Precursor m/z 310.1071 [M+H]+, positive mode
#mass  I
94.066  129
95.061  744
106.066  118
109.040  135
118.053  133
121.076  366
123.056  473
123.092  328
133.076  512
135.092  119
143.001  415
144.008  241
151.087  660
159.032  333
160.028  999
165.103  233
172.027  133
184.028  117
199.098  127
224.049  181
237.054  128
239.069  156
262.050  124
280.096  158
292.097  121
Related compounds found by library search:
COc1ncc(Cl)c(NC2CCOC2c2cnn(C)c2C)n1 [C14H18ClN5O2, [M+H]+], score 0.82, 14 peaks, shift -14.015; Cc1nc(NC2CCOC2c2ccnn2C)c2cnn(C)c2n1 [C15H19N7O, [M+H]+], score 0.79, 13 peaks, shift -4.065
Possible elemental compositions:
C6H15F4N7OS (+1.1 ppm), C13H16ClN5O2 (+1.8 ppm), C11H12FN7O3 (+4.1 ppm), C9H14F3N7S (+4.8 ppm), C10H19F4NO3S (-7.6 ppm); 48 CHNOPSFCl formulas within 10 ppm
Which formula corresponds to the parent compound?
C13H16ClN5O2
What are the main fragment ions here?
160.028 C5H7ClN3O+, 151.087 C8H11N2O+, 133.076 C8H9N2+, 123.056 C6H7N2O+, 95.061 C5H7N2+
Q: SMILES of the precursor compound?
COc1ncc(Cl)c(NC2CCOC2c2ccnn2C)n1
What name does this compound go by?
5-chloro-2-methoxy-N-[(2S,3S)-2-(1-methyl-1H-pyrazol-5-yl)oxolan-3-yl]pyrimidin-4-amine
Which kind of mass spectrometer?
Bruker timsTOF Pro 2
Energy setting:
40 eV
Collision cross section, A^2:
166.4
